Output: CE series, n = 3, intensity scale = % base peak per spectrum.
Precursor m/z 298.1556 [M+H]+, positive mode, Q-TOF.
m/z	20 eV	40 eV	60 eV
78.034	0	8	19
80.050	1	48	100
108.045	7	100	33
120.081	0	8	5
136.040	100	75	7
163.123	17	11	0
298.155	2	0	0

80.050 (C5H6N+) becomes the base peak at high energy, while 136.040 (C7H6NO2+) holds that role at low energy.
{"fragments": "163.123 C10H15N2+, 136.040 C7H6NO2+, 108.045 C6H6NO+, 80.050 C5H6N+, 78.034 C5H4N+", "formula": "C17H19N3O2", "smiles": "O=C(Cn1ccccc1=O)N1CCN(c2ccccc2)CC1"}
